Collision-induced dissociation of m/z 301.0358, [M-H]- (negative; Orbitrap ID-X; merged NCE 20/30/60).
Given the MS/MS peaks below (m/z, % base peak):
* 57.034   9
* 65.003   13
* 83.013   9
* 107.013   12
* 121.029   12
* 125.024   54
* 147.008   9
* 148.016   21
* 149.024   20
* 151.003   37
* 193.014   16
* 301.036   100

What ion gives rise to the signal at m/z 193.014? C9H5O5-. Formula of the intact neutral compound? C15H10O7. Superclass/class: Phenylpropanoids and polyketides / Flavonoids. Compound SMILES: O=c1c(O)c(-c2c(O)cccc2O)oc2cc(O)cc(O)c12. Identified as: Viscidulin I.
